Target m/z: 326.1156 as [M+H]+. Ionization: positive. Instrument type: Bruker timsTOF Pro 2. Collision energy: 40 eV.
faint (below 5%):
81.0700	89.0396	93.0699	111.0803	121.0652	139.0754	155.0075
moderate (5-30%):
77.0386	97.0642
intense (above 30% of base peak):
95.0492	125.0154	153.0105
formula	C16H20ClNO4
fragments	153.0105 C8H6ClO+; 139.0754 C8H11O2+; 125.0154 C7H6Cl+; 111.0803 C7H11O+; 97.0642 C6H9O+; 95.0492 C6H7O+; 81.0700 C6H9+; 77.0386 C6H5+
groups	carboxylic acid; amide; benzene ring; aryl chloride
smiles	Cc1cc(Cl)cc(C(=O)NCC(C(=O)O)C2CCOCC2)c1
